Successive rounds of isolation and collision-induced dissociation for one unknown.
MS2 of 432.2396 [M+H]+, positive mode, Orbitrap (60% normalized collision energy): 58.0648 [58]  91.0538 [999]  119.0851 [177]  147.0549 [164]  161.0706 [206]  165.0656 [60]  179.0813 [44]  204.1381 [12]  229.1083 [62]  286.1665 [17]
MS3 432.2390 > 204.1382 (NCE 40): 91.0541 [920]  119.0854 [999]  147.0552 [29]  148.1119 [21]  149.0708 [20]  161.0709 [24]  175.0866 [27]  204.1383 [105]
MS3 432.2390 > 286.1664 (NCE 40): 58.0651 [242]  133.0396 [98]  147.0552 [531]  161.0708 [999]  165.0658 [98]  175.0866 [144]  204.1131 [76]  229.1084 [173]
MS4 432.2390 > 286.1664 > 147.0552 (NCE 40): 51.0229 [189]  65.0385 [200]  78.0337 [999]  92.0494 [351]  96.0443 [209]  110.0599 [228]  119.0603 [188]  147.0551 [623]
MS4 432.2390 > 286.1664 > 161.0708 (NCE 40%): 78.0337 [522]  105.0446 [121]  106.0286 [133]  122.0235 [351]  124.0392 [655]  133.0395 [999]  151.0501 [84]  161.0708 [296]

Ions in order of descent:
C25H30N5O2+ -(C12H12N4O)-> C13H18NO+
C25H30N5O2+ -(C10H10O)-> C15H20N5O+
Elemental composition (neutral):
C25H29N5O2
Inferred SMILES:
CCC(C(=O)N1CCCN(c2ncccc2-c2nc(C3CC3)no2)CC1)c1ccccc1
Substance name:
1-{4-[3-(3-CYCLOPROPYL-1,2,4-OXADIAZOL-5-YL)PYRIDIN-2-YL]-1,4-DIAZEPAN-1-YL}-2-PHENYLBUTAN-1-ONE
